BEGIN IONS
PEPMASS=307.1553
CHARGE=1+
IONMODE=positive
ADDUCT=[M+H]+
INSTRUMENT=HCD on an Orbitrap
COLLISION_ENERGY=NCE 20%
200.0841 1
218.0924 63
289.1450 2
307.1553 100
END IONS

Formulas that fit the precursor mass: C18H18N4O (-0.1 ppm), C14H23FO6 (+0.5 ppm), C13H18F4N4 (+4.1 ppm), C11H15FN10 (+4.9 ppm); 15 CHNOPSFCl formulas within 5 ppm
Empirical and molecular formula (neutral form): C18H18N4O
double_bond_equivalents: 12
Structure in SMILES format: Cc1ccc(-n2nc(C(=O)N(C)c3ccccc3)nc2C)cc1
